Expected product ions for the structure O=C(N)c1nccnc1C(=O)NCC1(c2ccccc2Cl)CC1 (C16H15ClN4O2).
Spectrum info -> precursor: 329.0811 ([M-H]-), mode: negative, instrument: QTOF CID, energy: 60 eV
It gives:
68.996:7 79.030:100[C4H3N2-] 104.026:11[C5H2N3-] 104.040:3 105.032:6 156.081:4[C11H10N-]
